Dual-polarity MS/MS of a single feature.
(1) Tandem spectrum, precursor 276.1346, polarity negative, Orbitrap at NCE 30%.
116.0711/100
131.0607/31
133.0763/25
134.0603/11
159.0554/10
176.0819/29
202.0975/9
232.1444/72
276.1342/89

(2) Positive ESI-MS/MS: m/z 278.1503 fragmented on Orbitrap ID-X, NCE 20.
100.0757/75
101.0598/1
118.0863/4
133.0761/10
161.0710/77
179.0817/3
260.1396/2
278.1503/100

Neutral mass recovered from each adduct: 277.1419 from 276.1346 as [M-H]-, 277.1430 from 278.1503 as [M+H]+.
What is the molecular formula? C14H19N3O3
Determine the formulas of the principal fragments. from the [M-H]- precursor, 232.1444 C13H18N3O-; 176.0819 C9H10N3O-; 133.0763 C8H9N2-; 131.0607 C8H7N2-; 116.0711 C5H10NO2-
Q: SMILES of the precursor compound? C(CCNC(=O)C1CCc2ncncc2C1)CC(=O)O
